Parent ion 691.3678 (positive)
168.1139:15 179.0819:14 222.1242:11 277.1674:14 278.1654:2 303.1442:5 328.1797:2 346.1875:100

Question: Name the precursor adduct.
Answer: [2M+H]+
Question: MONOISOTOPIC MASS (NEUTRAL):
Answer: 345.1801
Question: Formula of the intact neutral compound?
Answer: C17H23N5O3
Question: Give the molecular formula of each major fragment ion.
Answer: 346.1875 C17H24N5O3+, 277.1674 C14H21N4O2+, 168.1139 C8H14N3O+
Question: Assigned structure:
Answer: CC1Cc2c(C(=O)N3CCN(Cc4ccon4)CC3)n[nH]c2C(C)O1
Question: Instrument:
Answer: Bruker timsTOF Pro 2
Question: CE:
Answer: 20/40/60 eV combined
Question: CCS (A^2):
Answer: 257.2
